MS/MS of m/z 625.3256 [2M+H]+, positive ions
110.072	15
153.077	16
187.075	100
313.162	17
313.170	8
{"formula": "C17H20N4O2", "fragments": "187.075 C12H11O2+; 153.077 C6H9N4O+; 110.072 C5H8N3+", "rdbe": "10", "smiles": "CCn1cnnc1CNC(=O)c1oc2c(C)ccc(C)c2c1C", "instrument": "Bruker timsTOF Pro 2", "collision_energy": "60 eV", "ccs": "236.1"}
